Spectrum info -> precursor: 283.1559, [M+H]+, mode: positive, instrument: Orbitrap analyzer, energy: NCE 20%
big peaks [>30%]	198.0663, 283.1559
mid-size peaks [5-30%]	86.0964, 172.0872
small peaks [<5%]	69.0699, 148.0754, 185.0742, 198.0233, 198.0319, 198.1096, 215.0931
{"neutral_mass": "282.1481", "formula": "C16H18N4O", "smiles": "CC1(NC(=O)Nc2cnc(-c3ccccc3)nc2)CCC1"}
